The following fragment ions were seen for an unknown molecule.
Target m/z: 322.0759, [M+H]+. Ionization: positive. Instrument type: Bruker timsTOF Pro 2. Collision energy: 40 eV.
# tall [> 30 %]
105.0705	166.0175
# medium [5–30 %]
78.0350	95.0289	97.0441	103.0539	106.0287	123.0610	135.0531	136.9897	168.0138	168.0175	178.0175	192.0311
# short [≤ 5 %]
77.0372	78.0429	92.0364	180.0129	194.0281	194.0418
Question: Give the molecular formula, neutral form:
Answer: C15H13ClFN3O2
Question: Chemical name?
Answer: 5-chloro-6-{[3-(4-fluorophenoxy)-2-hydroxypropyl]amino}pyridine-3-carbonitrile
Question: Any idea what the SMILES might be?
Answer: N#Cc1cnc(NCC(O)COc2ccc(F)cc2)c(Cl)c1
